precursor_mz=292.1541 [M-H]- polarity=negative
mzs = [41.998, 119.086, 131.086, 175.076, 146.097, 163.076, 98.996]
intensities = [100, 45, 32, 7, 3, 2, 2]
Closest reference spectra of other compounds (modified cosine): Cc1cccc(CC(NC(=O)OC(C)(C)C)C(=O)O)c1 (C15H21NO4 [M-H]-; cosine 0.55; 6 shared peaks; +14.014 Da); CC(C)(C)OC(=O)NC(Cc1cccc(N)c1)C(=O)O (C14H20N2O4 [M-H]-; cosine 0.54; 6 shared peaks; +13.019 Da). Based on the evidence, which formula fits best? C16H23NO4. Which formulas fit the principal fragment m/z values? 131.086 C10H11-; 119.086 C9H11-; 41.998 CNO-. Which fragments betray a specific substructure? 41.998 = cyanate. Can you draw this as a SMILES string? Cc1cc(C)cc(CC(NC(=O)OC(C)(C)C)C(=O)O)c1. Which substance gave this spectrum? Boc-Phe(3,5-Me)-OH. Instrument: Orbitrap ID-X. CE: 60% (normalized).
